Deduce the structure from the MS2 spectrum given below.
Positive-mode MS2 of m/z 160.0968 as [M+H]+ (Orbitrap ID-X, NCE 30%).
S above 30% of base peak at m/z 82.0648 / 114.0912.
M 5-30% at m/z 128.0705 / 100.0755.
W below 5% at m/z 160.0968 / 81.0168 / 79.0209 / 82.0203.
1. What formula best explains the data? C7H13NO3
2. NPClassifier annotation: Alkaloids / Ornithine alkaloids
3. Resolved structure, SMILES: COC1CC(C(=O)O)N(C)C1
4. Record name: (2S,4S)-4-Methoxy-1-methylpyrrolidine-2-carboxylic acid
5. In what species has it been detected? Petiveria alliacea
